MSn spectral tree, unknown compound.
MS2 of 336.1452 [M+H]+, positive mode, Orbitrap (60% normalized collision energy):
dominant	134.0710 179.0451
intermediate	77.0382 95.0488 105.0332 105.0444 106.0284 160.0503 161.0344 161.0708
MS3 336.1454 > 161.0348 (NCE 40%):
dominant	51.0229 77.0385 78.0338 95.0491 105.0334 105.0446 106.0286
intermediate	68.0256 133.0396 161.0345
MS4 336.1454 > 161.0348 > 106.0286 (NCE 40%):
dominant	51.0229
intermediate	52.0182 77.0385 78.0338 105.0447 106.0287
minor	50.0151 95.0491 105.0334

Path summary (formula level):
C18H18N5O2+ -(C10H13N3)-> C8H5N2O2+ -(C2HNO)-> C6H4NO+
1. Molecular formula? C18H17N5O2
2. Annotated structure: CC(C)n1ncc2ccc(NC(=O)c3cc(-c4ccco4)[nH]n3)cc21
3. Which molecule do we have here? 5-(furan-2-yl)-N-[1-(propan-2-yl)-1H-indazol-6-yl]-1H-pyrazole-3-carboxamide
